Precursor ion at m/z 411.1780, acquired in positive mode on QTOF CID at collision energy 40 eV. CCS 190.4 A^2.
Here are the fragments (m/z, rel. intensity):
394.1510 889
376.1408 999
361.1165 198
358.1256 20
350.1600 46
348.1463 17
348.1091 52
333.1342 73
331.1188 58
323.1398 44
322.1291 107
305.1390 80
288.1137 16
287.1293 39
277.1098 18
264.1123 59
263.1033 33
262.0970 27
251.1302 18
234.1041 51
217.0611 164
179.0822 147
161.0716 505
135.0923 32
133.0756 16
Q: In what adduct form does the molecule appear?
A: [M+H]+
Q: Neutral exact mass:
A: 410.1703
Q: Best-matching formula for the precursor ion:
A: C20H23N6O4+
Q: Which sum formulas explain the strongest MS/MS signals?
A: 394.1510 C20H20N5O4+, 376.1408 C20H18N5O3+, 361.1165 C19H15N5O3+, 333.1342 C19H17N4O2+, 322.1291 C17H16N5O2+, 305.1390 C18H17N4O+, 217.0611 C11H9N2O3+, 161.0716 C9H9N2O+
Q: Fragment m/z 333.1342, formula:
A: C19H17N4O2+
Q: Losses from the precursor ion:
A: H3N (ammonia) to 394.1510
Q: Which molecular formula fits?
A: C20H22N6O4
Q: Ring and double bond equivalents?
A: 13
Q: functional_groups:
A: amide, imide, urea, benzene ring, pyrazole
Q: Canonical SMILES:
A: CC1(c2cccc(C(=O)NCC3CCn4ncc(C(N)=O)c4C3)c2)NC(=O)NC1=O
